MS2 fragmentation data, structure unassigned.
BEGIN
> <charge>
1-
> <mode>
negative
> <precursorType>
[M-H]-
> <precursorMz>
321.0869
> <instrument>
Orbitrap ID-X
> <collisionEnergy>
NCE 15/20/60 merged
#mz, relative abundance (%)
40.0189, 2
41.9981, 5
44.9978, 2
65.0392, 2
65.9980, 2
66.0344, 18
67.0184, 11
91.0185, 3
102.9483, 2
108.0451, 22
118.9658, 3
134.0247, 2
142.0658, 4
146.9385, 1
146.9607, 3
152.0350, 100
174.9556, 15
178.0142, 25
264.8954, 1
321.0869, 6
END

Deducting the [M-H]- adduct from the precursor gives 321.0869 + 1.0073 = 322.0942 Da.
Within 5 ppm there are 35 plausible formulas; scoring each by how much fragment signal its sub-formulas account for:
C13H15ClN6O2 -1.0 ppm, 88%
C16H16F2N2OS -3.0 ppm, 86%
C18H14N2O4 -3.7 ppm, 88%
C9H16FN6O4P -4.0 ppm, 88%
C10H16ClFN6O3 -4.6 ppm, 88%
Equal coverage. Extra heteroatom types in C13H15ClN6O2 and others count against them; C18H14N2O4 stands (-3.7 ppm, RDBE 13).
Fragment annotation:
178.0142 C8H4NO4-, loss of C10H9N
152.0350 C7H6NO3-, loss of C11H7NO
142.0658 C10H8N-, loss of C8H5NO4
108.0451 C6H6NO-, loss of C12H7NO3
41.9981 CNO-, loss of C17H13NO3; cyanate
Cleavage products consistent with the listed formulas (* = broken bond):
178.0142 *C(=O)Nc1cc(O)cc(C(=O)O)c1
152.0350 *Nc1cc(O)cc(C(=O)O)c1
142.0658 *Nc1ccc2ccccc2c1
108.0451 *Nc1cc(*)cc(O)c1
Everything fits FzM1.8, C18H14N2O4, SMILES c1(O)cc(NC(=O)Nc2ccc3ccccc3c2)cc(C(=O)O)c1.
